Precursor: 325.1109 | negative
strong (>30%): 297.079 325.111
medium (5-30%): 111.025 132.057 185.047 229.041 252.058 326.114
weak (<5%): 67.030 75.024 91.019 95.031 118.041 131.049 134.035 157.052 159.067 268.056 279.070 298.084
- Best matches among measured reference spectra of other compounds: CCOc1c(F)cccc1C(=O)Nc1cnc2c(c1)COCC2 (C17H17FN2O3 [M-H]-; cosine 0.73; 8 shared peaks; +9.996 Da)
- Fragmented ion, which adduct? [M-H]-
- MONOISOTOPIC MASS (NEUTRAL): 326.1179
- Molecular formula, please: C17H15FN4O2
- Which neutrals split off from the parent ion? C2H4 (ethylene) to 297.079
- Contained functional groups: amide; benzene ring; pyridine; pyrazole; aryl fluoride
- SMILES: CCOc1c(F)cccc1C(=O)Nc1cnccc1-n1cccn1
- Which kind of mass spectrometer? Bruker timsTOF Pro 2
- CE: stepped 20/40/60 eV
- Collision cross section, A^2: 172.8
